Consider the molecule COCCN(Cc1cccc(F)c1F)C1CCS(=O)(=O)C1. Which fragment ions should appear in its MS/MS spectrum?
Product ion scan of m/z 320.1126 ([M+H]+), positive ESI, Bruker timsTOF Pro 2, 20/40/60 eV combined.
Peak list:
strong (>30%): 127.036 [C7H5F2+]
medium (5-30%): 320.113 [C14H20F2NO3S+] 288.087 [C13H16F2NO2S+] 162.059 [C6H12NO2S+] 101.020
weak (<5%): 107.029 [C7H4F+]
